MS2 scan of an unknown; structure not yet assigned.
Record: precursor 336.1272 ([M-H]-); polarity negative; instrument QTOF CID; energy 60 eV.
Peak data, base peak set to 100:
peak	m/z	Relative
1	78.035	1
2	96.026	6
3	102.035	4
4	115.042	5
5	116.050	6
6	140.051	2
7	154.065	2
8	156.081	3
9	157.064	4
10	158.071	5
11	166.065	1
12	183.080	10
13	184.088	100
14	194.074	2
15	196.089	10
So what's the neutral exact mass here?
337.1339
What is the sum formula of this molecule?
C18H16FN5O
Rings/DBs:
13
2D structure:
O=C(c1cncc(F)c1)N1CCCC1c1nc(-c2ccccc2)n[nH]1
